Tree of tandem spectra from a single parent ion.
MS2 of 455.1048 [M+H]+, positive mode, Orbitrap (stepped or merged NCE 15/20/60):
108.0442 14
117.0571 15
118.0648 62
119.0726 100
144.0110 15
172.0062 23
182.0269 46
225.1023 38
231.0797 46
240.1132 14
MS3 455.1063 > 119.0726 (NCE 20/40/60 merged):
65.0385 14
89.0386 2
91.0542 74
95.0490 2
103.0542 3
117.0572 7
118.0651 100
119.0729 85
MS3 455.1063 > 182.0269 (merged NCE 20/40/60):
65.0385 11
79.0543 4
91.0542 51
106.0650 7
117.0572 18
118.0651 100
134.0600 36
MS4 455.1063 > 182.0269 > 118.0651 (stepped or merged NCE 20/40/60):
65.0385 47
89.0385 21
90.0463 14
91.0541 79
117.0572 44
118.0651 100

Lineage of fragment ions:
C18H23N4O6S2+ -(C10H14N3O6S2)-> C8H9N+
C18H23N4O6S2+ -(C10H15N3O4S)-> C8H8NO2S+ -(O2S)-> C8H8N+
{"formula": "C18H22N4O6S2", "smiles": "Cn1cc(S(=O)(=O)N2CCOCC2)cc1C(=O)NS(=O)(=O)N1CCc2ccccc21"}
